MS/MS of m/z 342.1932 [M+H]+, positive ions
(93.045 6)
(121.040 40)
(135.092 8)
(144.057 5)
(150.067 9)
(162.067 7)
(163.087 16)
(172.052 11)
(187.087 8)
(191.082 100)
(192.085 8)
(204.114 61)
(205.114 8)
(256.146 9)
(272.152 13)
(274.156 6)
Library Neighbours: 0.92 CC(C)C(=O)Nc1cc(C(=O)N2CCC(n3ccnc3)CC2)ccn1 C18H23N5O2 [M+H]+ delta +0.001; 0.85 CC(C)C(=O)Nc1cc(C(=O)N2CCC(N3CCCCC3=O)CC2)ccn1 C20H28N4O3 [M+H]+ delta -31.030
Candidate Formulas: C18H23N5O2 (+2.2 ppm), C17H28ClN3O2 (-3.2 ppm), C13H21F2N9 (-8.4 ppm), C16H33Cl2NO2 (-8.5 ppm); 32 CHNOPSFCl formulas within 10 ppm
Formula: C18H23N5O2
Fragments: 272.152 C14H18N5O+; 256.146 C15H18N3O+; 204.114 C11H14N3O+; 191.082 C10H11N2O2+; 172.052 C9H6N3O+; 163.087 C9H11N2O+; 150.067 C7H8N3O+; 121.040 C6H5N2O+
Groups: amide, pyridine, piperidine, pyrazole
Smiles: CC(C)C(=O)Nc1cc(C(=O)N2CCC(n3cccn3)CC2)ccn1
Name: 2-methyl-N-{4-[4-(1H-pyrazol-1-yl)piperidine-1-carbonyl]pyridin-2-yl}propanamide
Instrument: Bruker timsTOF Pro 2
Collision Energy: 40 eV
Ccs: 190.3
